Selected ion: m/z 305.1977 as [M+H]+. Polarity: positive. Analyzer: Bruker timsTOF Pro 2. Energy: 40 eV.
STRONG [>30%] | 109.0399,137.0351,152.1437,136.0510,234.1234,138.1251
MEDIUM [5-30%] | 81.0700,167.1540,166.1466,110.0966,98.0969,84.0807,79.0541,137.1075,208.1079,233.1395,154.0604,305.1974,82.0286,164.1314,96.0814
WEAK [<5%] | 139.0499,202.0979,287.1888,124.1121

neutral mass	304.1899
precursor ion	C16H25N4O2+
formula	C16H24N4O2
groups	amide, methoxy, tertiary amine, piperidine, piperazine, pyrimidine
smiles	CCC1CN2CCCCC2CN1C(=O)c1ncc(OC)cn1
